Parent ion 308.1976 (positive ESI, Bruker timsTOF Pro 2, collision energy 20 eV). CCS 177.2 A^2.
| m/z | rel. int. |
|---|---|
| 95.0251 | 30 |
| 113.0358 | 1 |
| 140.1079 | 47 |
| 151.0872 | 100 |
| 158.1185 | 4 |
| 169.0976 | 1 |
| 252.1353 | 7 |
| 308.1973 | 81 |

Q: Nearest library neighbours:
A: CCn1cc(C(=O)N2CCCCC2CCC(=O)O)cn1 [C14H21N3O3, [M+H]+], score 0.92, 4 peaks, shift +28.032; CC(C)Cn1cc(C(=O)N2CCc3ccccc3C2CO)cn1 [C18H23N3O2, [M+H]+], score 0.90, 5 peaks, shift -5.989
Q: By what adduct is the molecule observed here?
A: [M+H]+
Q: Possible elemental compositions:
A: C16H25N3O3 (+2.4 ppm), C14H30NO4P (-3.0 ppm), C9H22FN9O2 (+7.4 ppm); 14 CHNOPSFCl formulas within 10 ppm
Q: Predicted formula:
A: C16H25N3O3
Q: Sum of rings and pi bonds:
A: 6
Q: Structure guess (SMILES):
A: CC(C)(C)n1cc(C(=O)N2CCCCC2CCC(=O)O)cn1
Q: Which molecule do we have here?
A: 3-[1-(1-tert-butyl-1H-pyrazole-4-carbonyl)piperidin-2-yl]propanoic acid
